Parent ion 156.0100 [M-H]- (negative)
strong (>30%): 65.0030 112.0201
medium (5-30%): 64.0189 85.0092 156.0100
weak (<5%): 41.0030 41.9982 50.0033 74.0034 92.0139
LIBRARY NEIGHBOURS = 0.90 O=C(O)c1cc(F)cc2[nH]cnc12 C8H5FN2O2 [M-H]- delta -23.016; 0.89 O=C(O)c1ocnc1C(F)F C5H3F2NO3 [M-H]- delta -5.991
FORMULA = C6H4FNO3
NEUTRAL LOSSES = CO2 (carbon dioxide) to 112.0201
GROUPS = carboxylic acid; pyridine; aryl fluoride
SMILES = O=C(O)c1cc(F)c[nH]c1=O
NAME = 5-FLUORO-2-HYDROXYNICOTINIC ACID
INSTRUMENT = Orbitrap ID-X, MSn scans merged into one pseudo-MS2
COLLISION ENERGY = stepped or merged NCE 20/30/40/60
